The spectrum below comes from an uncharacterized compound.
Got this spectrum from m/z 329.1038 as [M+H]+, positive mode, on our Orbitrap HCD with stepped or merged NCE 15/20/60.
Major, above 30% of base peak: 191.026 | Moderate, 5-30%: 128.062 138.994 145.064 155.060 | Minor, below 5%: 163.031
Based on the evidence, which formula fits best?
C18H17ClN2O2
Structure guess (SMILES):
c1ccc(OCCNCc2ccc(-c3ccc(Cl)cc3)o2)nc1
